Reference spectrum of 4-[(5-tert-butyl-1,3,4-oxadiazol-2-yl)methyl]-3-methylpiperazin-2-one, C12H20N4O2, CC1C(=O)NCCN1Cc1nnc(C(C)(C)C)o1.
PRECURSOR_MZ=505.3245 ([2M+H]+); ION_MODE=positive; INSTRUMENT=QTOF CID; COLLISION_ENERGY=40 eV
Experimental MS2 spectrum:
dominant (>30%): 127.087 [C6H11N2O+] 225.172 [C11H21N4O+] 253.167 [C12H21N4O2+]
intermediate (5-30%): 99.092 [C5H11N2+]
CCS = 219.9
